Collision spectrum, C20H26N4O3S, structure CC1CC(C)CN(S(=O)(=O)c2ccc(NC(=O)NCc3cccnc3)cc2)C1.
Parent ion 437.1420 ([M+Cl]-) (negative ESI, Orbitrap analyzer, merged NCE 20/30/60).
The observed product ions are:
ABUNDANT:
267.1166 155.0040 401.1650
LESS ABUNDANT:
107.0371
LOW ABUNDANCE:
91.0423
